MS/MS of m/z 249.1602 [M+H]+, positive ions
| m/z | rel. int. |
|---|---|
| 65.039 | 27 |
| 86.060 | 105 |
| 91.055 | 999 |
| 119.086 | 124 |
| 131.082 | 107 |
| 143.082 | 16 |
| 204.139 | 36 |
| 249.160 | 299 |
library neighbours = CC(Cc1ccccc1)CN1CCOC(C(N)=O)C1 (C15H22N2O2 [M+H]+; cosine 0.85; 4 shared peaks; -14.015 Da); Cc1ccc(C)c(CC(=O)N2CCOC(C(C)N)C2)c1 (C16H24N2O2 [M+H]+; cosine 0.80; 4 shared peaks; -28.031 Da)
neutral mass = 248.1525
formula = C14H20N2O2
fragments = 204.139 C13H18NO+; 131.082 C5H11N2O2+; 119.086 C9H11+; 91.055 C7H7+; 86.060 C4H8NO+
smiles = CC(CN1CCOC(C(N)=O)C1)c1ccccc1
instrument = Bruker timsTOF Pro 2
collision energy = 20/40/60 eV combined
ccs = 155.5
